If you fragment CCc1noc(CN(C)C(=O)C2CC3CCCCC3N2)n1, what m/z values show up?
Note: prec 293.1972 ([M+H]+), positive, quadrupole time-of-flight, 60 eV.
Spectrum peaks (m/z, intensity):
81.0706:999 124.1125:667 79.0549:463 82.0658:115 107.0863:104 77.0393:91 91.0549:86 105.0703:35
